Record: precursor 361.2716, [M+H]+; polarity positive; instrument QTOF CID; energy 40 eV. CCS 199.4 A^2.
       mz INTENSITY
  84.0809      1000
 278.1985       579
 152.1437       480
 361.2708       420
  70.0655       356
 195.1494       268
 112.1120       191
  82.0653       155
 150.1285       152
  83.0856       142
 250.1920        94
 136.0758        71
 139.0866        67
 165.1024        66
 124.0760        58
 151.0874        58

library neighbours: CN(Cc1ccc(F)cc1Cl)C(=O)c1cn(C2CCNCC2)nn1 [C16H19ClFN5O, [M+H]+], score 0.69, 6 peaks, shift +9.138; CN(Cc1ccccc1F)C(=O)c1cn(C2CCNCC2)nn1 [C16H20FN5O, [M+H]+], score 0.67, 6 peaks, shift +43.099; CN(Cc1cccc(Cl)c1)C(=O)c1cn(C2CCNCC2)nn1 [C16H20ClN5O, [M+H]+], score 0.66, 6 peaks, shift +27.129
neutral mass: 360.2638
candidate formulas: C19H32N6O (+1.6 ppm), C24H34F2 (+4.1 ppm), C21H38F2S (-5.3 ppm), C23H36O3 (-5.9 ppm), C16H36N6OS (-7.8 ppm); 15 CHNOPSFCl formulas within 10 ppm
formula: C19H32N6O
diagnostic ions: 84.0809 = tetrahydropyridinium (piperidine type), 70.0655 = pyrrolinium (proline/pyrrolidine immonium)
rdbe: 7
smiles: Cc1c(C(=O)NC2CCN(CC3CCCC3)C2)nnn1C1CCNCC1
